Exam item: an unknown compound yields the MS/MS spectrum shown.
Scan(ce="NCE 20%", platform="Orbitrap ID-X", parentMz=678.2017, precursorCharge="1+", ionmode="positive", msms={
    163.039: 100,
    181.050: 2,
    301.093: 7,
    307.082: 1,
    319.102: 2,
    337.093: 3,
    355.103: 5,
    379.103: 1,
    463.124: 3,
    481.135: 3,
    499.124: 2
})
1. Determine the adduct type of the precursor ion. [M+NH4]+
2. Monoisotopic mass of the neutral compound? 660.1690
3. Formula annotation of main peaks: 355.103 C16H19O9+; 301.093 C13H17O8+; 163.039 C9H7O3+
4. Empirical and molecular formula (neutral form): C31H32O16
5. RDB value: 16
6. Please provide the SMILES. CC(O)(CC(=O)O)CC(=O)OC1C(OC(=O)C=Cc2ccc(O)c(O)c2)CC(O)(C(=O)O)CC1OC(=O)C=Cc1ccc(O)c(O)c1
7. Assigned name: 4-O-(4-Carboxy-3-hydroxy-3-methylbutanoyl)-3,5-di-O-caffeoylquinic acid
